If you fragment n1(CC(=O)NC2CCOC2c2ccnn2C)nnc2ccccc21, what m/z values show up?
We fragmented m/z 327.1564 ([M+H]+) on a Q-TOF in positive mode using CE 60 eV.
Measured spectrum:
77.040; 0.42 C6H5+ / 83.061; 0.22 C4H7N2+ / 95.062; 1.00 C5H7N2+ / 106.066; 0.21 C7H8N+ / 109.040; 0.40 C5H5N2O+ / 119.060; 0.22 C7H7N2+ / 123.056; 0.20 C6H7N2O+ / 148.088; 0.20 C8H10N3+
CCS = 175.1
